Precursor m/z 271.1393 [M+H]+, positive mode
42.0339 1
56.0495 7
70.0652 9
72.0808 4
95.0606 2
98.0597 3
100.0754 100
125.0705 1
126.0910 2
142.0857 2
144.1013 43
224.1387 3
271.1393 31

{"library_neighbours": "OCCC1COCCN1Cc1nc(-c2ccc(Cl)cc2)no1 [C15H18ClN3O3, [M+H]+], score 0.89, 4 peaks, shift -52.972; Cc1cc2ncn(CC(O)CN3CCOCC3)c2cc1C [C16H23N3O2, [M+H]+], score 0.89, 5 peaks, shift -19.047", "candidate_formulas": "C11H18N4O4 (-2.9 ppm), C10H21F2N2O2P (+4.3 ppm), C11H24ClFN2S (-4.6 ppm); 8 CHNOPSFCl formulas within 5 ppm", "formula": "C11H18N4O4", "precursor_ion": "C11H19N4O4+", "groups": "alcohol, tertiary amine, nitro, morpholine, imidazole", "smiles": "Cc1ncc([N+](=O)[O-])n1CC(O)CN1CCOCC1", "name": "Morinidazole (R enantiomer)", "instrument": "Orbitrap ID-X", "collision_energy": "merged NCE 20/30/60"}
